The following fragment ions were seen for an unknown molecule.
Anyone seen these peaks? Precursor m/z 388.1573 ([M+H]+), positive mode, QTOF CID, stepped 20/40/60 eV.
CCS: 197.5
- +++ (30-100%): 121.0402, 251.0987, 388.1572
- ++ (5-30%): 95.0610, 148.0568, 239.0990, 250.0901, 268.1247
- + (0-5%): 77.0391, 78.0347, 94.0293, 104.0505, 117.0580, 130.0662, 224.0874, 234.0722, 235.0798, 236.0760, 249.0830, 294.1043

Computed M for [M+H]+: 388.1573 - 1.0073 = 387.1500
Taking C22H18FN5O from the 94 candidates at 10 ppm (+1.3 ppm error, RDBE 16).
Explaining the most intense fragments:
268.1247 C16H15FN3+, loss of C6H4N2O
251.0987 C16H12FN2+, loss of C6H7N3O
250.0901 C16H11FN2+, loss of C6H8N3O
239.0990 C15H12FN2+, loss of C7H7N3O
235.0798 C16H10FN+, loss of C6H9N4O
234.0722 C16H9FN+, loss of C6H10N4O
121.0402 C6H5N2O+, loss of C16H14FN3
For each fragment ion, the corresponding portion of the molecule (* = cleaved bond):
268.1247 *NCc1cn(-c2ccccc2)nc1-c1ccc(F)cc1
251.0987 *Cc1cn(-c2ccccc2)nc1-c1ccc(F)cc1
250.0901 *Cc1cn(-c2ccccc2)nc1-c1ccc(F)cc1
239.0990 *c1cn(-c2ccccc2)nc1-c1ccc(F)cc1
Pretty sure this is 3-{[3-(4-fluorophenyl)-1-phenyl-1H-pyrazol-4-yl]methyl}-1-(pyridin-3-yl)urea, C22H18FN5O, SMILES c1cc(F)ccc1-c1nn(-c2ccccc2)cc1CNC(=O)Nc1cccnc1.
